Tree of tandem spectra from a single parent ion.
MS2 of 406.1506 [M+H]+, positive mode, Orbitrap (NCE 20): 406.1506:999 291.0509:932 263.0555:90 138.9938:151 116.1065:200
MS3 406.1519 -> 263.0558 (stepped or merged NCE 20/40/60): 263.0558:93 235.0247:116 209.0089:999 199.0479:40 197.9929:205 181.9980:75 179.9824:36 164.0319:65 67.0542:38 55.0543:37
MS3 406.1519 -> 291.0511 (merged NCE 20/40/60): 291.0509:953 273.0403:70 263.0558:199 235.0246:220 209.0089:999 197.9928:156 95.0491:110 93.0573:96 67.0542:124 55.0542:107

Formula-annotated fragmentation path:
C18H24ClF3N3O2+ -(C7H13NO2)-> C11H11ClF3N2+
C18H24ClF3N3O2+ -(C6H13NO)-> C12H11ClF3N2O+
- Deduce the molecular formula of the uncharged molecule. C18H23ClF3N3O2
- Best-matching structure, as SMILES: COC1CCCN(C(=O)C2CCN(c3ncc(C(F)(F)F)cc3Cl)CC2)C1
